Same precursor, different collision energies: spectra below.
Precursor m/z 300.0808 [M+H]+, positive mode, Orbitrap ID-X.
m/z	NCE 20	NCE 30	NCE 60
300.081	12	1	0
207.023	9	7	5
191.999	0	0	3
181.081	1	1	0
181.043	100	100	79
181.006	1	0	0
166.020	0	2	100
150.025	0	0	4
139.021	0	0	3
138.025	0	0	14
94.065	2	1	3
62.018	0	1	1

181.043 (C8H9N2OS+) rules the low-energy spectrum, and 166.020 (C7H6N2OS+) rules the high-energy one.
1. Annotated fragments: 181.043 C8H9N2OS+; 166.020 C7H6N2OS+; 138.025 C6H6N2S+
2. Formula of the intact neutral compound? C15H13N3O2S
3. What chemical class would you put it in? Benzene and substituted derivatives / N-phenylureas
4. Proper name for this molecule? Frentizole
5. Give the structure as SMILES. n1c(NC(=O)Nc2ccccc2)sc2cc(OC)ccc12
